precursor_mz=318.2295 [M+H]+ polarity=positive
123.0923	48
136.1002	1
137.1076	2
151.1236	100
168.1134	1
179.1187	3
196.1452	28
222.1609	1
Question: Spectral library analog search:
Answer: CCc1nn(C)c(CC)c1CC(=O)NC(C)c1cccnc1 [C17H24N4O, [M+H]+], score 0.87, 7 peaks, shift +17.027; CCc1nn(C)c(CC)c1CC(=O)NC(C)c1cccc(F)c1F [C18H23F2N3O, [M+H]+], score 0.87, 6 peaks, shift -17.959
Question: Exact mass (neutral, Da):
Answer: 317.2216
Question: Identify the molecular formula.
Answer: C17H27N5O
Question: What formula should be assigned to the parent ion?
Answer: C17H28N5O+
Question: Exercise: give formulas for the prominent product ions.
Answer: 196.1452 C10H18N3O+, 179.1187 C10H15N2O+, 151.1236 C9H15N2+, 123.0923 C7H11N2+
Question: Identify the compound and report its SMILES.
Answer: CCc1nn(C)c(CC)c1CC(=O)NC(C)c1cnn(C)c1C
Question: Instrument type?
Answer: Bruker timsTOF Pro 2
Question: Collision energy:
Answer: 40 eV
Question: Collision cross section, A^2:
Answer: 184.0
